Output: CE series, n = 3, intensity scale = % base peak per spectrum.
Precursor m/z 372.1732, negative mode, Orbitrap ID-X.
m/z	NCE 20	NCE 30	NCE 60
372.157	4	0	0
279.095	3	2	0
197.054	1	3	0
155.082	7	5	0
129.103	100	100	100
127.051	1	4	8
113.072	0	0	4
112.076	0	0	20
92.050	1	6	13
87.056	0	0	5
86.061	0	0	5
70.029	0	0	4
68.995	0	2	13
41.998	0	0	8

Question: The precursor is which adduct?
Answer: [M-H]-
Question: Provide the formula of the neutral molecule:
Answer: C20H24FN3O3
Question: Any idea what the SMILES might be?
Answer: CCCNC(=O)C(C)NC(=O)NCc1cccc(Oc2ccccc2F)c1
